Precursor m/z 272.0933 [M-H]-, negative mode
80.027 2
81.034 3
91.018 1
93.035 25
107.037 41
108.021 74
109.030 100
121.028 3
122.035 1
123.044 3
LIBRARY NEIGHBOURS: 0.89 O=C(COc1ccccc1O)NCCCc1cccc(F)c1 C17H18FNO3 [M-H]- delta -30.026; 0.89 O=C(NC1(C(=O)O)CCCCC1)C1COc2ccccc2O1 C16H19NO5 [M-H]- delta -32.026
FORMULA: C15H15NO4
FRAGMENTS: 123.044 C7H7O2-, 121.028 C7H5O2-, 109.030 C6H5O2-, 108.021 C6H4O2-, 107.037 C6H5NO-, 93.035 C6H5O-
SMILES: c1ccc(O)c(OCC(=O)Nc2ccccc2OC)c1
INSTRUMENT: Bruker timsTOF Pro 2
COLLISION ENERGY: 60 eV
CCS: 160.5
